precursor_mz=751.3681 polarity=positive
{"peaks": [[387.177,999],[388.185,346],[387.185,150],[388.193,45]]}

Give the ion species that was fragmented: [2M+Na]+. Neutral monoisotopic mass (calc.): 364.1899. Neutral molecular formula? C21H24N4O2. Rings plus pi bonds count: 12. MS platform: Bruker timsTOF Pro 2. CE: 20 eV. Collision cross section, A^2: 269.3.
